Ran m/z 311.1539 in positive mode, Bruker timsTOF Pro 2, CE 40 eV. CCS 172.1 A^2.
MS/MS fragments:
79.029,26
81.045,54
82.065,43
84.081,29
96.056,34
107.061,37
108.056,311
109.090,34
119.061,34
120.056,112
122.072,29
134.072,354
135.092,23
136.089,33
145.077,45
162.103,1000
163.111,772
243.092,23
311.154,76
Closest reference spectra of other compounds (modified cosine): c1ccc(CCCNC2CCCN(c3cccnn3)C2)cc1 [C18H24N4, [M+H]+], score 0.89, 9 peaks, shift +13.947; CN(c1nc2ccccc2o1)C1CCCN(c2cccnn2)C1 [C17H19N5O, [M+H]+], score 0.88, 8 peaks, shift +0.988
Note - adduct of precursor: [M+H]+
Molecular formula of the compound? C14H22N4O2S
Fragment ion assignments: 162.103 C9H12N3+, 134.072 C7H8N3+, 120.056 C6H6N3+, 108.056 C5H6N3+, 81.045 C4H5N2+
Substructures: sulfonamide; piperidine
State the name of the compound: N-cyclopentyl-1-(pyrazin-2-yl)piperidine-3-sulfonamide
Which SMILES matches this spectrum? O=S(=O)(NC1CCCC1)C1CCCN(c2cnccn2)C1
